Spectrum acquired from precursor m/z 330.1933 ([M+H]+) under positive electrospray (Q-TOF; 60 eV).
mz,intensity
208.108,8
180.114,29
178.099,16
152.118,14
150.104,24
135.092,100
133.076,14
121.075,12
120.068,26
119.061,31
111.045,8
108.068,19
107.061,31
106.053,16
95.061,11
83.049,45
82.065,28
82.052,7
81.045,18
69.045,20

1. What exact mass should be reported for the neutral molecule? 329.1852
2. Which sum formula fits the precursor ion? C17H24N5O2+
3. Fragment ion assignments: 135.092 C8H11N2+; 119.061 C7H7N2+; 83.049 C5H7O+
4. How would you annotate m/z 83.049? C5H7O+
5. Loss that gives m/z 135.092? C9H13N3O2
6. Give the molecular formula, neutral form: C17H23N5O2
7. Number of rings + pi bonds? 9
8. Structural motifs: amide, piperidine, imidazole
9. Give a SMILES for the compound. O=C(C1OCCC1Cn1ccnc1)N1CCC(c2ncc[nH]2)CC1
